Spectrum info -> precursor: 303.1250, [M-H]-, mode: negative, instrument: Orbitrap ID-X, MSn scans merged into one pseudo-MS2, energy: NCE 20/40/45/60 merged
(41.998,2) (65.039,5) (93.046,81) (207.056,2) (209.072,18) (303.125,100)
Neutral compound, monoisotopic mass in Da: 304.1324
Give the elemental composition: C18H16N4O
Structure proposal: Cc1nnccc1C(=O)Nc1ccc(Cc2ccncc2)cc1
